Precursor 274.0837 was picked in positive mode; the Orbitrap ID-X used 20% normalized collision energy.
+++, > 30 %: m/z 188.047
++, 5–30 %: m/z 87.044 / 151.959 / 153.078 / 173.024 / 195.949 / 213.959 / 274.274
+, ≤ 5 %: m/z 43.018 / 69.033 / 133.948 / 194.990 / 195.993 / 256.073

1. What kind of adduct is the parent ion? [M+H]+
2. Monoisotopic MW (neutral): 273.0768
3. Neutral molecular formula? C12H16ClNO4
4. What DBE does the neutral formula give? 5
